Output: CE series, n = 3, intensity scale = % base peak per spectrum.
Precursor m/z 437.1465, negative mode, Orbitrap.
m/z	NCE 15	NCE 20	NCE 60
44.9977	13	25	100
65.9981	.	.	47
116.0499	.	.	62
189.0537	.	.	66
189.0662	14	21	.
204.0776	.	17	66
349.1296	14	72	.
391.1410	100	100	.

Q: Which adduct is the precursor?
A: [M+HCOO]-
Q: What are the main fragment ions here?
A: 391.1410 C21H19N4O4-, 349.1296 C19H17N4O3-, 204.0776 C10H10N3O2-, 189.0537 C9H7N3O2-, 116.0499 C8H6N-, 65.9981 C3NO-
Q: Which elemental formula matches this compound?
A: C21H20N4O4
Q: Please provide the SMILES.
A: n1oc(C2Cc3ccccc3N2C(C)=O)nc1CC(=O)Nc1ccccc1OC
